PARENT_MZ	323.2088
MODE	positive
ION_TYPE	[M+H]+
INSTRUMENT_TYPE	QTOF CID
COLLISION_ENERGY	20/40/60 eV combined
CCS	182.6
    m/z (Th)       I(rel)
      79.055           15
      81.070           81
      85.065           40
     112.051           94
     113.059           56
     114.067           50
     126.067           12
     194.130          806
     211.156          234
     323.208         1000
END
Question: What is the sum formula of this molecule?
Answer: C16H26N4O3
Question: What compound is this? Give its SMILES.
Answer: C1CCCC(NC(=O)C2CCOCC2)C1Cc1n[nH]c(=O)n1C
